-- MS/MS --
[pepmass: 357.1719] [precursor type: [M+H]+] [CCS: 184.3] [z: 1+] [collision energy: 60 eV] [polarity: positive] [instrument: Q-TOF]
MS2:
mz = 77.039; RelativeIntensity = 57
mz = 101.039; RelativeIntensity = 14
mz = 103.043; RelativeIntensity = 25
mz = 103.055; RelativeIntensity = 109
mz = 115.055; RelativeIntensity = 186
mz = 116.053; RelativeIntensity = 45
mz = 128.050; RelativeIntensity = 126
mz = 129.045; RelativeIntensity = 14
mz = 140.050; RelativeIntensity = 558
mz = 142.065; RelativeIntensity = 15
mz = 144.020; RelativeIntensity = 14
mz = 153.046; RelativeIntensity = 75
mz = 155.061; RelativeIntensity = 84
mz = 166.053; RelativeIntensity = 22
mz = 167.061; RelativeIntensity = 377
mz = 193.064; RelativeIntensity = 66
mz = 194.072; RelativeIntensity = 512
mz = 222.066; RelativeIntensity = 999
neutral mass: 356.1637
fragments: 222.066 C13H8N3O+; 194.072 C12H8N3+; 128.050 C9H6N+; 115.055 C9H7+; 103.055 C8H7+
formula: C22H20N4O
rdbe: 15
smiles: CN(CCc1ccccc1)C(=O)c1cnn2c(-c3ccccc3)ccnc12
